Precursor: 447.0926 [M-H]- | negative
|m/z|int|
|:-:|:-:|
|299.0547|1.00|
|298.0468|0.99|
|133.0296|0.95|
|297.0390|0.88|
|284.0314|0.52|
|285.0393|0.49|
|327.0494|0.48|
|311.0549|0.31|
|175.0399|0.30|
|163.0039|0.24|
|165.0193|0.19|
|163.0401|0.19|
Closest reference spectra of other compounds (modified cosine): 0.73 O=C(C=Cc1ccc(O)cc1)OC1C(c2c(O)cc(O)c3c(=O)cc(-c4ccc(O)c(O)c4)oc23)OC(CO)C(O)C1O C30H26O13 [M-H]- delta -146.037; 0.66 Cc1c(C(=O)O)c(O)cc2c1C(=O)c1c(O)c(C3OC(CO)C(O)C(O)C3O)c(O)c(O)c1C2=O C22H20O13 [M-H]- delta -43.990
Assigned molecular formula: C21H20O11
Rings/DBs: 12
Natural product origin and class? Shikimates and Phenylpropanoids / Flavonoids
Detected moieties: phenol; alcohol; benzene ring
Name: Orientin
Tentative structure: O=c1cc(-c2ccc(O)c(O)c2)oc2c(C3OC(CO)C(O)C(O)C3O)c(O)cc(O)c12
Known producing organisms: Passiflora incarnata, Vitex polygama and others
Which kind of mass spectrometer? Orbitrap ID-X
Energy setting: NCE 60%
